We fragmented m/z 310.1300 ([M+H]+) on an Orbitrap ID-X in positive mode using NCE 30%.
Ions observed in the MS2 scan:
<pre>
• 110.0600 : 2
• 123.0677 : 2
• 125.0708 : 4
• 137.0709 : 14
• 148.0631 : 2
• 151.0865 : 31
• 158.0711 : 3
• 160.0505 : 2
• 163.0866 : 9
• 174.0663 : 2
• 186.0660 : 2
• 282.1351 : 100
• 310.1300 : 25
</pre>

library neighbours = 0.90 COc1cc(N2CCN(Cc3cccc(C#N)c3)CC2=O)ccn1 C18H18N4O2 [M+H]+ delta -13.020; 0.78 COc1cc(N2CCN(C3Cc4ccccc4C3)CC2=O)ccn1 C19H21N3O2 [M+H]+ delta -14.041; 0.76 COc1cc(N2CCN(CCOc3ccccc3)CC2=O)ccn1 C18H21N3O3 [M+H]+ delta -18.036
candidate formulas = C16H15N5O2 (+0.5 ppm), C16H23NOS2 (+2.0 ppm), C13H16FN5O3 (-3.2 ppm), C14H20N3O3P (-4.9 ppm); 16 CHNOPSFCl formulas within 5 ppm
formula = C16H15N5O2
precursor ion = C16H16N5O2+
smiles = COc1cc(N2CCN(c3ccc(C#N)cn3)CC2=O)ccn1
